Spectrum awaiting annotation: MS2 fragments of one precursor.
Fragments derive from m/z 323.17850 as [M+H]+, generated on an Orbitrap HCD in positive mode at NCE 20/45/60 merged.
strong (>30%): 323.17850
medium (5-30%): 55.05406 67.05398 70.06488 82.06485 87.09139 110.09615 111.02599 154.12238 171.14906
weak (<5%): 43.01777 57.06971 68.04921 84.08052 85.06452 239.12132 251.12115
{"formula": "C17H26N2O2S", "smiles": "Cc1ccsc1CCC(=O)NC1CCN(C2CCOCC2)C1"}
